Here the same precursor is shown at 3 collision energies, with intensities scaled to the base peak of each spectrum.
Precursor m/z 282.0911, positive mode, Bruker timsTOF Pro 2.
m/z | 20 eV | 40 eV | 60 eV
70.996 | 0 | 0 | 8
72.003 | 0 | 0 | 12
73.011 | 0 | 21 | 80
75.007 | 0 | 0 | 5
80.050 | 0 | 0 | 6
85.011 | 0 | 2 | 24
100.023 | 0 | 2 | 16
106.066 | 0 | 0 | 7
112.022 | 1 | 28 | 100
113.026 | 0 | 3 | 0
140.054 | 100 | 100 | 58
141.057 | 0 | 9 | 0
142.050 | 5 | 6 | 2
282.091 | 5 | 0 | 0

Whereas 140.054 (C7H10NS+) is the most intense fragment under gentle conditions, 112.022 (C5H6NS+) prevails under harsh ones.
{"adduct": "[M+H]+", "formula": "C12H15N3O3S", "smiles": "CCC(NC(=O)c1cc(OC)no1)c1ncc(C)s1"}
